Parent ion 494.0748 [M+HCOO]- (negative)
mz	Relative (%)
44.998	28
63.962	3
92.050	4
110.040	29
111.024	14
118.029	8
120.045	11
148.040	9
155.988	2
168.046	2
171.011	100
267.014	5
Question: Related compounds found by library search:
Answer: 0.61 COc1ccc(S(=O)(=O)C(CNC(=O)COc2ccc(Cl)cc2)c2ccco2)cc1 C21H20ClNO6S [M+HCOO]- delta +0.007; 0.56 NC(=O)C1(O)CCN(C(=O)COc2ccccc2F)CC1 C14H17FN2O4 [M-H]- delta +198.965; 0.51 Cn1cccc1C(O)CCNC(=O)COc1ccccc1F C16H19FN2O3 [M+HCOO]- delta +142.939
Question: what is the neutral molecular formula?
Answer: C21H20FNO5S2
Question: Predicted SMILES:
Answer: COc1ccc(S(=O)(=O)C(CNC(=O)COc2ccccc2F)c2cccs2)cc1
Question: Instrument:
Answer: Orbitrap ID-X
Question: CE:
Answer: NCE 60%
